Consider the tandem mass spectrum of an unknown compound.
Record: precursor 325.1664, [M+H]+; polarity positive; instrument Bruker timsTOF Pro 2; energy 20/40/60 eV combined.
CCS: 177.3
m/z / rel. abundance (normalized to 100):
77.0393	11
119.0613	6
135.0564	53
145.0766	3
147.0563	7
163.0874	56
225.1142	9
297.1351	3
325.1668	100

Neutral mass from [M+H]+: 325.1664 - 1.0073 = 324.1591 Da.
The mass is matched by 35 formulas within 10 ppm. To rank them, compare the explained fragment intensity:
C18H20N4O2 +1.5 ppm, 100%
C16H25N2O3P -3.6 ppm, 100%
C17H25ClN2O2 -4.1 ppm, 100%
C11H17FN10O +6.3 ppm, 100%
C13H21ClN8 +4.2 ppm, 94%
Candidate C18H20N4O2 preferred (+1.5 ppm, RDBE 11); candidates such as C16H25N2O3P achieve the same coverage only with more heteroatom kinds.
Here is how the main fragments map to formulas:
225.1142 C13H13N4+, loss of C5H8O2
163.0874 C9H11N2O+, loss of C9H10N2O
147.0563 C8H7N2O+, loss of C10H14N2O
135.0564 C7H7N2O+, loss of C11H14N2O
77.0393 C6H5+, loss of C12H16N4O2; phenyl
Matched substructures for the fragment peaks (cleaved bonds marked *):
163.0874 *C(=O)c1cc(C2CC2)nn1CC
147.0563 *Cn1nc(C2CC2)cc1C(*)=O
135.0564 *C(=O)c1cc(C2CC2)nn1*
77.0393 *c1ccccc1*
Compound: CCn1nc(C2CC2)cc1C(=O)N1CCC(=O)Nc2ccccc21; Formula: C18H20N4O2
